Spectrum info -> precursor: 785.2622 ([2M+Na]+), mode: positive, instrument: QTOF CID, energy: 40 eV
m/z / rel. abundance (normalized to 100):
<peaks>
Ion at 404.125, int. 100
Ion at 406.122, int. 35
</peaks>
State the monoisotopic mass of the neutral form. 381.1356. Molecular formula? C20H20ClN5O. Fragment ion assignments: 404.125 C20H20ClN5NaO+.
